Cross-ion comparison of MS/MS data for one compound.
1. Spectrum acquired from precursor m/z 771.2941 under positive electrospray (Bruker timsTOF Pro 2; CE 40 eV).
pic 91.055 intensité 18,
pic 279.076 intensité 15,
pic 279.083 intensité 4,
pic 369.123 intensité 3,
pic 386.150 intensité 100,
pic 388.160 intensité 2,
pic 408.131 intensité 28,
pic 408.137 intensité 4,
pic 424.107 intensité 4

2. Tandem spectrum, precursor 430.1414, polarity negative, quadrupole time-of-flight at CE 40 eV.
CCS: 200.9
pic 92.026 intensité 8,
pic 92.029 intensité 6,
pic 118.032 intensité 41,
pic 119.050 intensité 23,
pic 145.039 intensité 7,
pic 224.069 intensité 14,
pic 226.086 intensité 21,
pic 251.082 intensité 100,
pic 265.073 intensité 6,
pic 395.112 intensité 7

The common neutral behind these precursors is 385.1434 from 771.2941 as [2M+H]+, 385.1432 from 430.1414 as [M+HCOO]-.
Which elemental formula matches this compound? C23H19N3O3. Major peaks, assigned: from the [M+HCOO]- precursor, 251.082 C15H11N2O2-, 226.086 C14H12NO2-, 145.039 C8H5N2O-, 119.050 C8H7O-, 118.032 C7H4NO-. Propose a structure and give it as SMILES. O=C(NCc1ccccc1)c1cccc(OCc2nnc(-c3ccccc3)o2)c1.
